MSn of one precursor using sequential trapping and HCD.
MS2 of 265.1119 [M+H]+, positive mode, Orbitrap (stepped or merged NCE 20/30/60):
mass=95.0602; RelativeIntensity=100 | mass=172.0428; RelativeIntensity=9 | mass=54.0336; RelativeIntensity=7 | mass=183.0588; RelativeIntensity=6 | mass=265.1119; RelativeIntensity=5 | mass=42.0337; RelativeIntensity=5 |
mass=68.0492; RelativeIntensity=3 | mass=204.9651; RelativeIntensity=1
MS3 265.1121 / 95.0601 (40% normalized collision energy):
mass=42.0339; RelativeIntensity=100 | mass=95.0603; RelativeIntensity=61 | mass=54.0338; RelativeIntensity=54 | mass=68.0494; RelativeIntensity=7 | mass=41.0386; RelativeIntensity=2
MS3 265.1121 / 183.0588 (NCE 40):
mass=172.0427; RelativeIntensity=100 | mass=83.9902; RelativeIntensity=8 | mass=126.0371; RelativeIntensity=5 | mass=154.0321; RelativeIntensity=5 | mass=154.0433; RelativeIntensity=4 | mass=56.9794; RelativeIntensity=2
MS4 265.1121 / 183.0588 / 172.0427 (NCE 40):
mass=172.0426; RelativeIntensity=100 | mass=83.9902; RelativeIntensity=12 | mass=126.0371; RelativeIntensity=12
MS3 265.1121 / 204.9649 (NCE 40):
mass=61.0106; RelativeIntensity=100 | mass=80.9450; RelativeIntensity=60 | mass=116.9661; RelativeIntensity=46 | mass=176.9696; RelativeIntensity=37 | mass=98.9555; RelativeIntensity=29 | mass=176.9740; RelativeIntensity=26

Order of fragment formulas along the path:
C12H17N4OS+, minus C7H10N2OS gives C5H7N2+
C12H17N4OS+, minus C4H6N2 gives C8H11N2OS+
Q: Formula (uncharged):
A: C12H16N4OS
Q: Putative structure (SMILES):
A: CC(C)c1nc(C(=O)NCc2cnn(C)c2)cs1
